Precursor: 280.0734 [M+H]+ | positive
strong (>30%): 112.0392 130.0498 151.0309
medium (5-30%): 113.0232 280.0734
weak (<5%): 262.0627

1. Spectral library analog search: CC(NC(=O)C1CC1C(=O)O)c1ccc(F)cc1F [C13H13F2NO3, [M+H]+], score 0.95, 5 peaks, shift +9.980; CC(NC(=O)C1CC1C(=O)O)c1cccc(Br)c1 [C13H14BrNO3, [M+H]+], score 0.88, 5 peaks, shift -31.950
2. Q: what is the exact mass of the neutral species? 279.0662
3. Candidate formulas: C14H14ClNO3 (-0.3 ppm), C12H16ClF2NS (+0.4 ppm), C12H10FN3O4 (+2.1 ppm), C10H12F3N3OS (+2.9 ppm), C8H14F4NO3P (+4.9 ppm); 20 CHNOPSFCl formulas within 5 ppm
4. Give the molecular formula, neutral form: C14H14ClNO3
5. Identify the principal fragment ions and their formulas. 151.0309 C9H8Cl+; 130.0498 C5H8NO3+; 113.0232 C5H5O3+; 112.0392 C5H6NO2+
6. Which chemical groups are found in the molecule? carboxylic acid; amide; benzene ring; aryl chloride
7. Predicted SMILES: O=C(O)C1CC1C(=O)NC1CCc2c(Cl)cccc21
8. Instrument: Orbitrap ID-X
9. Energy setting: 15% (normalized)
